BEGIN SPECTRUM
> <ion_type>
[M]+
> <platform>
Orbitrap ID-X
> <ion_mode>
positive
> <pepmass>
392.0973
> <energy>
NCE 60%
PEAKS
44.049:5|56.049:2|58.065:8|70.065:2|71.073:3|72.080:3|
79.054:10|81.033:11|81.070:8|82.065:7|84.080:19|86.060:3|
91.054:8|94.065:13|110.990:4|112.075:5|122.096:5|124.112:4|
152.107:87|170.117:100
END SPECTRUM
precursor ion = C19H22NO4S2+
fragments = 170.117 C9H16NO2+, 152.107 C9H14NO+, 94.065 C6H8N+, 84.080 C5H10N+, 81.033 C5H5O+
diagnostic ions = 84.080 = tetrahydropyridinium (piperidine type)
formula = C19H22NO4S2+
class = Morpholines
groups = ester, alcohol, quaternary ammonium, piperidine, morpholine, pyrrolidine, thiophene
smiles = C[N+]1(C)C2CC(OC(=O)C(O)(c3cccs3)c3cccs3)CC1C1OC12
name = Tiotropium
